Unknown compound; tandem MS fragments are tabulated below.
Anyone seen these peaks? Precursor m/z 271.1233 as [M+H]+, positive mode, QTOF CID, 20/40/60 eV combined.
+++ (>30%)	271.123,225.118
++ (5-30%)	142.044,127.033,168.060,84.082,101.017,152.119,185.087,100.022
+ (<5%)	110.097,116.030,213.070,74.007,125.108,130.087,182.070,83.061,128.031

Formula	C11H18N4O2S
Smiles	CCC(C(=O)O)N1CCN(c2nc(C)ns2)CC1
